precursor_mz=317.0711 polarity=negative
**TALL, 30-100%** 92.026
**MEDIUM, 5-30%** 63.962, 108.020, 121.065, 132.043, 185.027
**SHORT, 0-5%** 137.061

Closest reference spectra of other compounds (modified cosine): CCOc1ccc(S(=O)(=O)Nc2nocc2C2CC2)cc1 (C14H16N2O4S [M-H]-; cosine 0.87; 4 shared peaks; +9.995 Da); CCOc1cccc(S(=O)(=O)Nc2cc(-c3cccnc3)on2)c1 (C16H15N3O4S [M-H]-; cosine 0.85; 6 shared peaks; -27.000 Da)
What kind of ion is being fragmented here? [M-H]-
Assigned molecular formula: C14H14N4O3S
What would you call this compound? N-(1H-1,2,3-benzotriazol-5-yl)-3-ethoxybenzene-1-sulfonamide
Propose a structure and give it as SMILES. CCOc1cccc(S(=O)(=O)Nc2ccc3[nH]nnc3c2)c1
MS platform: Bruker timsTOF Pro 2
Collision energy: 60 eV
CCS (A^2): 174.9
